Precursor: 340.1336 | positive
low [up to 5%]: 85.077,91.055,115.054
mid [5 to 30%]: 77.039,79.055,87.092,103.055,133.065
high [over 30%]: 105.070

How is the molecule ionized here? [M+H]+. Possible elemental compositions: C15H21N3O4S (+3.1 ppm), C13H18FN7OS (-4.2 ppm), C17H19F2NO4 (-5.6 ppm); 59 CHNOPSFCl formulas within 10 ppm. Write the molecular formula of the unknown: C15H21N3O4S. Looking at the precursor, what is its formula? C15H22N3O4S+. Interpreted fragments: 133.065 C9H9O+, 105.070 C8H9+, 103.055 C8H7+, 79.055 C6H7+, 77.039 C6H5+. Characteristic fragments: 91.055 = benzyl/tropylium, 77.039 = phenyl. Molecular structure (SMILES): CNS(=O)(=O)N1CCN(C(=O)C2COc3ccccc3C2)CC1. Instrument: Bruker timsTOF Pro 2. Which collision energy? 60 eV. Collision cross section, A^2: 174.3.
